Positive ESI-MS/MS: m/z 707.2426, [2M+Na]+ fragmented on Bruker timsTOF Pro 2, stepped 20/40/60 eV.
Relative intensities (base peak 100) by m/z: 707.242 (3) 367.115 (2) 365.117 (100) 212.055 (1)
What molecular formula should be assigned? C16H18N6OS. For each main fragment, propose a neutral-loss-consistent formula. 365.117 C16H18N6NaOS+. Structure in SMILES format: Cc1ccnc2nc(C(=O)NCCc3nc4c(s3)CCCC4)nn12.
